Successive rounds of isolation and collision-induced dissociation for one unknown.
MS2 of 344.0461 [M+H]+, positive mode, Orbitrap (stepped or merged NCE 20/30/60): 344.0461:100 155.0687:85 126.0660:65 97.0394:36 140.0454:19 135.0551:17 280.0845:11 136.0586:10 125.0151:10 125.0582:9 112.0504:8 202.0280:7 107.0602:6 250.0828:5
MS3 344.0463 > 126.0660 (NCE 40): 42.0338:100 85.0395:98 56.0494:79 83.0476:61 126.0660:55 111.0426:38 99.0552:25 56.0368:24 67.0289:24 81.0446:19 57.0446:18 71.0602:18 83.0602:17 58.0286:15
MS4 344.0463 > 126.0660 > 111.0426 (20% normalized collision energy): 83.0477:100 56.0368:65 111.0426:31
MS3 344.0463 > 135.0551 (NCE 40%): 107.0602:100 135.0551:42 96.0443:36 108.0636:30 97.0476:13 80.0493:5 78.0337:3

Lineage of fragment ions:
C13H15ClN3O4S+ -(C8H7ClO3S)-> C5H8N3O+ -(CH3)-> C4H5N3O+
From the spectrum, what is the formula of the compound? C13H14ClN3O4S. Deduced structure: COc1ncc(NS(=O)(=O)Cc2cccc(Cl)c2)c(OC)n1. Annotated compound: 1-(3-chlorophenyl)-N-(2,4-dimethoxypyrimidin-5-yl)methanesulfonamide.
